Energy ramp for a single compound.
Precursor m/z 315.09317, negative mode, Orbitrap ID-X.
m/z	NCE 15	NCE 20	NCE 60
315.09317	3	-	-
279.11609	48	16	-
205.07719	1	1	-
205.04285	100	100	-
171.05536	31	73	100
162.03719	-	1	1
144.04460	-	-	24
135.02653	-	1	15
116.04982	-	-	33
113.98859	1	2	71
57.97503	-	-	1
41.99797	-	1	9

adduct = [M+Cl]-
formula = C14H20N2O2S
smiles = CC(C)(C)OC(=O)NC(Cc1ccccc1)C(N)=S
